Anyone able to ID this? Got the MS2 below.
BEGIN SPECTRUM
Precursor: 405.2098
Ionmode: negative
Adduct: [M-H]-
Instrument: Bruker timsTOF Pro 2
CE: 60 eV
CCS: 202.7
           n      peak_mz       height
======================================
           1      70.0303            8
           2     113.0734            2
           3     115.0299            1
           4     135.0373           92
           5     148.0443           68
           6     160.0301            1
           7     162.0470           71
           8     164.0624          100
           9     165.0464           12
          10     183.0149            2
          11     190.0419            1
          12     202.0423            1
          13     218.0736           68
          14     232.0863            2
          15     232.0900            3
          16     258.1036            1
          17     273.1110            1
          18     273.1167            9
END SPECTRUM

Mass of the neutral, [M-H]- basis: 405.2098 + 1.0073 = 406.2171 Da
My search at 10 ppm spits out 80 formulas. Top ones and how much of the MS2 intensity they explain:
C24H27FN4O +0.5 ppm, 100%
C21H28F2N4O2 -2.4 ppm, 99%
C22H32FN2O2P -3.6 ppm, 99%
Fragment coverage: C24H27FN4O equals C21H28F2N4O2. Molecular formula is C24H27FN4O (+0.5 ppm, RDBE 13).
Assigned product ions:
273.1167 C14H14FN4O-, loss of C10H12
232.0900 C12H11FN3O-, loss of C12H15N
218.0736 C11H9FN3O-, loss of C13H17N
164.0624 C8H7FN3-, loss of C16H19NO
162.0470 C8H5FN3-, loss of C16H21NO
148.0443 C8H5FN2-, loss of C16H21N2O
135.0373 C7H4FN2-, loss of C17H22N2O
70.0303 C3H4NO-, loss of C21H22FN3
Fragmentation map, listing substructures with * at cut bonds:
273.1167 *CN1CCC(C(=O)NCc2nc3cc(F)ccc3[nH]2)C1
164.0624 *NCc1nc2cc(F)ccc2[nH]1
162.0470 *NCc1nc2cc(F)ccc2[nH]1
148.0443 *Cc1nc2cc(F)ccc2[nH]1
This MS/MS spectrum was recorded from O=C(NCc1nc2cc(F)ccc2[nH]1)C1CCN(CC2CCCc3ccccc32)C1, which has the formula C24H27FN4O.
Because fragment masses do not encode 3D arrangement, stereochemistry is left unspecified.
